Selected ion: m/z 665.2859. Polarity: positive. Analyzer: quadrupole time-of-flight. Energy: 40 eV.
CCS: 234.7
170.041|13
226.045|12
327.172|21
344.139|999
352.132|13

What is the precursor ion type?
[2M+Na]+
Composition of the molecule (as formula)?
C16H20FN3O3
Compute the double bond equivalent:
8
